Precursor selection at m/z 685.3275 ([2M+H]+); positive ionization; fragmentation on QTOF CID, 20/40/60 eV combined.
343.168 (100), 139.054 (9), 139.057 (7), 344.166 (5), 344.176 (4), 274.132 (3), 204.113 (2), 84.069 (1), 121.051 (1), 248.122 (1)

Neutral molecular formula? C17H19FN6O
Identify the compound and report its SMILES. COc1ccc(F)cc1CN1CCN(c2ccc3nncn3n2)CC1
